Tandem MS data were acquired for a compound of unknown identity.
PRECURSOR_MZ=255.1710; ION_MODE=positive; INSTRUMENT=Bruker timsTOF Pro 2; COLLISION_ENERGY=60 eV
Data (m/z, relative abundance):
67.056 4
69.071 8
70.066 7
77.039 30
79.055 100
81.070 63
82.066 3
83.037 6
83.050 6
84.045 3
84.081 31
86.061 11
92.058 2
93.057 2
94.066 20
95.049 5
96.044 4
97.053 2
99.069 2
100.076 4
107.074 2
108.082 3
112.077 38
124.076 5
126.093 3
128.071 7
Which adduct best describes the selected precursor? [M+H]+. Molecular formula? C13H22N2O3. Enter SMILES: CC1(C(=O)NC2CCCOCC2)CCC(=O)NC1.
